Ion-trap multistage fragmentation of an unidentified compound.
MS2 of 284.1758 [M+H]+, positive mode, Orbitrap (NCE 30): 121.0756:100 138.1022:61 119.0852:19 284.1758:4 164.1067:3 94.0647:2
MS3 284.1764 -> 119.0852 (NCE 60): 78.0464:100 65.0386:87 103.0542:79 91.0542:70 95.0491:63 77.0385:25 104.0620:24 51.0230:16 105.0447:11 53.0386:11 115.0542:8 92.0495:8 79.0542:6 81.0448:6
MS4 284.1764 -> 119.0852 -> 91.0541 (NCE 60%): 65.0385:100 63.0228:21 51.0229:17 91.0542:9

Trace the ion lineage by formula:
C17H22N3O+ -(C8H11N3O)-> C9H11+ -(C2H4)-> C7H7+
Formula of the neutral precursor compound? C17H21N3O. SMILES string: CCc1cccc(CC(=O)NC2CCc3[nH]ncc3C2)c1.
